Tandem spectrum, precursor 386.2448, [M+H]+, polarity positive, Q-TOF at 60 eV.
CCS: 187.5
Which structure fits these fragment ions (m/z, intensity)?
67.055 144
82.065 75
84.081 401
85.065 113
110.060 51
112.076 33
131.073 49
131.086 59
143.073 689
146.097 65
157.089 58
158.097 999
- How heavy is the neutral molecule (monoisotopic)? 385.2365
- Precursor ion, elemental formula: C22H32N3O3+
- Main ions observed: 158.097 C11H12N+; 146.097 C10H12N+; 143.073 C10H9N+; 131.086 C10H11+; 85.065 C5H9O+; 84.081 C5H10N+; 82.065 C5H8N+; 67.055 C5H7+
- What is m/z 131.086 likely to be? C10H11+
- Proposed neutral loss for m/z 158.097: C11H20N2O3
- Identify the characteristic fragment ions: 84.081 = tetrahydropyridinium (piperidine type)
- Empirical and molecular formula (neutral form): C22H31N3O3
- Calculate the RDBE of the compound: 9
- Detected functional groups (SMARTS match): urea; benzene ring; indole; piperidine
- Resolved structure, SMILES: Cc1cccc2[nH]cc(CCNC(=O)N3CCC(OCC4CCCO4)CC3)c12
